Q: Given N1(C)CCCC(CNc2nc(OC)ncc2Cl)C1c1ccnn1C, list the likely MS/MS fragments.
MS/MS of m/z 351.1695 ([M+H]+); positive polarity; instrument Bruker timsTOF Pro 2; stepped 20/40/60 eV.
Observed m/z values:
95.0607 35% C5H7N2+
110.0966 100% C7H12N+
149.1075 42% C9H13N2+
172.0272 37% C6H7ClN3O+
180.1498 64% C10H18N3+
192.1498 33% C11H18N3+
320.1277 44% C15H19ClN5O+
351.1699 64% C16H24ClN6O+
CCS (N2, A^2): 179.4
